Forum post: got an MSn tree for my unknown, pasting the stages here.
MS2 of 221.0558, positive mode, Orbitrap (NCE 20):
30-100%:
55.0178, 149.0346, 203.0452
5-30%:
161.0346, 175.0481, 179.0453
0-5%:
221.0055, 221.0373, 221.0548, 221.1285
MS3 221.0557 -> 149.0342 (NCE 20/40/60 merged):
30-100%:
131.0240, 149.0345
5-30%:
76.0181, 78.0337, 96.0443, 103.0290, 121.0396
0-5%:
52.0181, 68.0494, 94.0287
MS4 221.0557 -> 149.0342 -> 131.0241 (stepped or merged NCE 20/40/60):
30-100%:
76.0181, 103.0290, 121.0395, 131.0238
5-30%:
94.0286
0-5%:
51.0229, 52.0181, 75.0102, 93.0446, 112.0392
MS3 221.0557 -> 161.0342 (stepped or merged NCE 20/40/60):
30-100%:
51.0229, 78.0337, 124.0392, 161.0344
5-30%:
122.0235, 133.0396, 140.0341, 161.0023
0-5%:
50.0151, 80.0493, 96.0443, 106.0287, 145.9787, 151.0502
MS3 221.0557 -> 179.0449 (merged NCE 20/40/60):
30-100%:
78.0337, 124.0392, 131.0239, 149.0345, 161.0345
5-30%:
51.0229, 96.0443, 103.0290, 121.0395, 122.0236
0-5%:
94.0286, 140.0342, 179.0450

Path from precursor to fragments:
C10H9N2O4+ -(C3H4O2)-> C7H5N2O2+ -(H2O)-> C7H3N2O+
C10H9N2O4+ -(C2H4O2)-> C8H5N2O2+
C10H9N2O4+ -(C2H2O)-> C8H7N2O3+
Selected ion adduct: [M+H]+. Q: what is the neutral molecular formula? C10H8N2O4. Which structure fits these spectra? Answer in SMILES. O=C(O)CCN1C(=O)c2cccnc2C1=O.
